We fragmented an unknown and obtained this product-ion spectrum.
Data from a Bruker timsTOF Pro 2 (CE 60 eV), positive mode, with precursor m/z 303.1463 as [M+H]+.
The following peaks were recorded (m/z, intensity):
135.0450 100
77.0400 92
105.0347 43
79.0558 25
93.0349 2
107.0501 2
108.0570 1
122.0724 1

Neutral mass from [M+H]+: 303.1463 - 1.0073 = 302.1390 Da.
Mass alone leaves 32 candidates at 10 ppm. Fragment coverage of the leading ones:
C12H19FN4O4 0.0 ppm, 100%
C13H23N2O4P -1.7 ppm, 100%
C15H18N4O3 +3.8 ppm, 100%
Result: C15H18N4O3 (+3.8 ppm, RDBE 9). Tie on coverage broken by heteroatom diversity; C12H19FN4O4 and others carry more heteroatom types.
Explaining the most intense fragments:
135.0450 C8H7O2+, loss of C7H12N4O
105.0347 C7H5O+, loss of C8H14N4O2
79.0558 C6H7+, loss of C9H12N4O3
77.0400 C6H5+, loss of C9H14N4O3; phenyl
Answer: C15H18N4O3, c1cc(CNCC2CCC(c3ncn[nH]3)O2)c2c(c1)OCO2
